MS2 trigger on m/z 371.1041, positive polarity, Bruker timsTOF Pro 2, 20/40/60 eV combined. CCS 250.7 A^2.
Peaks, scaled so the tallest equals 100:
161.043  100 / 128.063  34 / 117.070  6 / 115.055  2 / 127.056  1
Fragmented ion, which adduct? [M+H]+. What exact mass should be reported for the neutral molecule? 370.0963. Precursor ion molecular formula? C17H18F3N2O2S+. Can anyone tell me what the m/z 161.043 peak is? C10H9S+. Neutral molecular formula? C17H17F3N2O2S. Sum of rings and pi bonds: 9. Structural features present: amide; lactam; benzene ring; thiophene; trifluoromethyl. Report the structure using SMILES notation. c12ccccc1cc(C(C)NC(=O)C1CCC(C(F)(F)F)NC1=O)s2. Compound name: N-[1-(1-benzothiophen-2-yl)ethyl]-2-oxo-6-(trifluoromethyl)piperidine-3-carboxamide.
